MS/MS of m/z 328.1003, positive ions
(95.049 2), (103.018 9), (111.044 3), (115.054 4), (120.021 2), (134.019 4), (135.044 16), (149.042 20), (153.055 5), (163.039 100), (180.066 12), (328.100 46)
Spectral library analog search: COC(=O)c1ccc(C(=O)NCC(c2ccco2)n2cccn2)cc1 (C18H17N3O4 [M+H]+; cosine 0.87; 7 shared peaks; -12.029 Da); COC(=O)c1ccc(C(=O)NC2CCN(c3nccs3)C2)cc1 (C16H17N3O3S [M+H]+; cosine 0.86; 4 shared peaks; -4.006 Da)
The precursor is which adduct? [M+H-H2O]+
Which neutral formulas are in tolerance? C18H19NO4S (+0.3 ppm), C10H23N3O6S2 (+2.2 ppm), C15H17F2NO6 (+3.5 ppm), C13H19F4NO3S (+4.1 ppm); 38 CHNOPSFCl formulas within 5 ppm
Chemical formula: C18H19NO4S
Assign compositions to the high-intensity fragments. 180.066 C9H10NO3+, 163.039 C9H7O3+, 149.042 C9H9S+, 135.044 C8H7O2+, 103.018 C7H3O+
Proposed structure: c12sccc1C(O)(CNC(=O)c1ccc(C(=O)OC)cc1)CCC2
Instrument: Orbitrap ID-X
Energy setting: merged NCE 20/30/60
